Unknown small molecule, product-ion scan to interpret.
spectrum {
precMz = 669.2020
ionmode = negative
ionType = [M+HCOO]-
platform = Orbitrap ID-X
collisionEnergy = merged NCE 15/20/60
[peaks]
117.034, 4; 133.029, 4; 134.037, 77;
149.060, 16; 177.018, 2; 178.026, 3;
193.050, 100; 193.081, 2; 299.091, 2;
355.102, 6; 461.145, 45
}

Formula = C29H36O15
Smiles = COc1cc(C=CC(=O)OCc2ccc(OC3OC(CO)C(O)C(O)C3O)cc2)ccc1OC1OC(CO)C(O)C(O)C1O
Name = Bletilloside A
